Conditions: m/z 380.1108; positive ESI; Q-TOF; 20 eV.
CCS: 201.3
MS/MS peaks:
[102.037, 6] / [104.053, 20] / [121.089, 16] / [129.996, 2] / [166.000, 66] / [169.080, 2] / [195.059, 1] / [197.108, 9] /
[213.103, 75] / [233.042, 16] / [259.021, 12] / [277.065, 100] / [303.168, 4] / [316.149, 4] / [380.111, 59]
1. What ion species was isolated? [M+H]+
2. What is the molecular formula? C17H21N3O3S2
3. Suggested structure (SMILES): Cc1ccc(NC(=O)c2cc(S(=O)(=O)N3CCSCC3)c[nH]2)cc1C
